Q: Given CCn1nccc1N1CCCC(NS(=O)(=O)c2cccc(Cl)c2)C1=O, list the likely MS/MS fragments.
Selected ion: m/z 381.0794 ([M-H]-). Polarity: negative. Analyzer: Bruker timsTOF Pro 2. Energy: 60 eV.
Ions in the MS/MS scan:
> 30 %: 82.042 [C3H4N3-] 111.001 [C6H4Cl-] 174.962 [C6H4ClO2S-] 189.974 [C6H5ClNO2S-]. 5–30 %: 126.011. ≤ 5 %: 64.971 [HO2S-] 79.983 [H2NO2S-] 90.037 126.995.
CCS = 184.0
